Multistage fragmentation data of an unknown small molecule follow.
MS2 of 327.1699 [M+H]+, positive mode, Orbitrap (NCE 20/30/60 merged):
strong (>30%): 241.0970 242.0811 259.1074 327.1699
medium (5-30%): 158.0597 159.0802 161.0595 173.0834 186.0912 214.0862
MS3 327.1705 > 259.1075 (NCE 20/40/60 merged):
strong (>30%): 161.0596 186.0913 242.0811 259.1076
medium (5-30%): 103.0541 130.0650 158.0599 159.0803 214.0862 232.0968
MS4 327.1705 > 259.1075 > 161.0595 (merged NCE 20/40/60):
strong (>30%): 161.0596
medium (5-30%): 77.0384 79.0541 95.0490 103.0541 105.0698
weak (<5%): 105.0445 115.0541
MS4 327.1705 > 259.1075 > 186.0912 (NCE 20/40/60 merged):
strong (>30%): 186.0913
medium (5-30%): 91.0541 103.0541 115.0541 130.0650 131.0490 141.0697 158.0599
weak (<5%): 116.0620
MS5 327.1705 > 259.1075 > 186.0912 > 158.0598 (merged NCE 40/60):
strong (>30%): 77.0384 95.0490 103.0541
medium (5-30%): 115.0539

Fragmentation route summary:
C19H23N2O3+ -(C5H8)-> C14H15N2O3+ -(C2H3NO2)-> C12H12NO+ -(C2H4)-> C10H8NO+
Which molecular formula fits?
C19H22N2O3
In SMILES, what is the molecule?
CC1Cc2cc(-c3cc(CC(=O)NC4CCCC4)no3)ccc2O1
